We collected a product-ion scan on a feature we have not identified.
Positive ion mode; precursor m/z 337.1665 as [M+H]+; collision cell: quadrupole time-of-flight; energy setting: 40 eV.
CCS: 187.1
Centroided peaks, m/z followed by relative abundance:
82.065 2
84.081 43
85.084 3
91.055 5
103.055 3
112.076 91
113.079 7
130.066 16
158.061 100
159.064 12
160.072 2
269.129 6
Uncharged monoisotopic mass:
336.1586
Annotated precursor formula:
C19H21N4O2+
Main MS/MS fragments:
269.129 C16H17N2O2+; 158.061 C10H8NO+; 130.066 C9H8N+; 112.076 C6H10NO+; 84.081 C5H10N+
Peak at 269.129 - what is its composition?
C16H17N2O2+
Seeing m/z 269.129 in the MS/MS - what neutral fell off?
C3H4N2
Neutral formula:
C19H20N4O2
What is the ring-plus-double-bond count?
12
Please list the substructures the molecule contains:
amide; benzene ring; pyrrolidine; pyrazole
Putative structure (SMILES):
Cc1ccc(-c2cc(C(=O)N3CCCC3Cn3cccn3)on2)cc1
